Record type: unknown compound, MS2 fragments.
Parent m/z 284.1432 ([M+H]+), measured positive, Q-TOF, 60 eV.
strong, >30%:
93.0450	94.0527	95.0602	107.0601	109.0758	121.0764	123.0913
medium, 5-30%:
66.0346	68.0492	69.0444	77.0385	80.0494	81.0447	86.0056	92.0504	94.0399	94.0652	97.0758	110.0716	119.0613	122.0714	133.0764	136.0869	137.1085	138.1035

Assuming [M+H]+, what neutral mass results? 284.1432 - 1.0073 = 283.1359 Da.
Of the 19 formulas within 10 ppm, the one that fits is C13H21N3O2S (+1.7 ppm, RDBE 5).
Which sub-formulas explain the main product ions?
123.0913 C7H11N2+, loss of C6H11NO2S
121.0764 C7H9N2+, loss of C6H13NO2S
109.0758 C6H9N2+, loss of C7H13NO2S
107.0601 C6H7N2+, loss of C7H15NO2S
95.0602 C5H7N2+, loss of C8H15NO2S
94.0527 C5H6N2+, loss of C8H16NO2S
93.0450 C5H5N2+, loss of C8H17NO2S
Substructure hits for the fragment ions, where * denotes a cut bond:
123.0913 *CC(*)c1cnn(CC)c1
121.0764 *CC(*)c1cnn(CC)c1
109.0758 *C(*)c1cnn(CC)c1
107.0601 *C(*)c1cnn(CC)c1
Record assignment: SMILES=n1cc(C2CS(=O)CCN2C(=O)C(C)C)cn1CC; formula=C13H21N3O2S
